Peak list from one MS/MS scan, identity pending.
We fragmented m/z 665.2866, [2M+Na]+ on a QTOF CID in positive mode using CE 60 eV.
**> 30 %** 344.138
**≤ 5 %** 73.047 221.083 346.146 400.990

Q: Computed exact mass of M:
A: 321.1489
Q: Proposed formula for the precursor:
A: C32H40F2N6NaO6+
Q: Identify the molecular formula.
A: C16H20FN3O3
Q: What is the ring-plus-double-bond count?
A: 8
Q: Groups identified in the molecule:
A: lactam, tertiary amine, carbamate, benzene ring, aryl fluoride
Q: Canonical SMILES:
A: CN(CCN1CCOC1=O)C1CCN(c2ccccc2F)C1=O
Q: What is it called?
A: 3-(2-{[1-(2-fluorophenyl)-2-oxopyrrolidin-3-yl](methyl)amino}ethyl)-1,3-oxazolidin-2-one
